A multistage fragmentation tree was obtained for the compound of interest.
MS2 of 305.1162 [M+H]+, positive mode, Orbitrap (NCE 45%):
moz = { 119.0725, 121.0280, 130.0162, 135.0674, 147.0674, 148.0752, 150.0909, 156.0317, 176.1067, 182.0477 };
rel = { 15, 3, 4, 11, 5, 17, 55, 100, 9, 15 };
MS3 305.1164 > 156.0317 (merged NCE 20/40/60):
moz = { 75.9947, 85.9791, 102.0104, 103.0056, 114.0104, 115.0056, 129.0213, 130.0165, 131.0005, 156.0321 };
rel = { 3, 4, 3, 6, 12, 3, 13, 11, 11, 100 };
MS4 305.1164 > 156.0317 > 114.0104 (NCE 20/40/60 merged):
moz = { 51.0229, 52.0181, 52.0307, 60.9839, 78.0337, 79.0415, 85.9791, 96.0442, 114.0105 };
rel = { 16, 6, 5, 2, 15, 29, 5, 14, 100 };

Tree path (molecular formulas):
C15H18ClN4O+ -(C9H11NO)-> C6H7ClN3+ -(CH2N2)-> C5H5ClN+
Question: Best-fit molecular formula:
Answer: C15H17ClN4O
Question: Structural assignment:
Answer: c1ccc(N2CCN(c3ncc(Cl)cn3)CC2)cc1OC
